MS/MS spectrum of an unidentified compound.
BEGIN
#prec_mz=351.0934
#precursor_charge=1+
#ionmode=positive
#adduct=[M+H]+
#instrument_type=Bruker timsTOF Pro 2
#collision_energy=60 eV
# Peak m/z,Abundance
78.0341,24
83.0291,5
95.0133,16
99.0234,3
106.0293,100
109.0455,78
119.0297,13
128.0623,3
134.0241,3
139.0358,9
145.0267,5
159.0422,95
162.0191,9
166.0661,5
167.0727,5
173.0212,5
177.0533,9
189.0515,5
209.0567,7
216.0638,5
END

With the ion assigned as [M+H]+, the free molecule has mass 351.0934 - 1.0073 = 350.0861.
Of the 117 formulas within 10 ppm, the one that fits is C17H13F3N2O3 (-4.9 ppm, RDBE 11).
Breaking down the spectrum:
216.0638 C10H9F3NO+, loss of C7H5NO2
162.0191 C8H4NO3+, loss of C9H10F3N
159.0422 C8H6F3+, loss of C9H8N2O3
145.0267 C7H4F3+, loss of C10H10N2O3
139.0358 C8H5F2+, loss of C9H9FN2O3
Substructures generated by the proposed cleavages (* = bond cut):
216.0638 *C(=O)N(C)Cc1cccc(C(F)(F)F)c1
162.0191 *C(=O)c1ncoc1-c1ccco1
159.0422 *Cc1cccc(C(F)(F)F)c1
145.0267 *c1cccc(C(F)(F)F)c1
The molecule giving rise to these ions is CN(Cc1cccc(C(F)(F)F)c1)C(=O)c1ncoc1-c1ccco1 (C17H13F3N2O3).
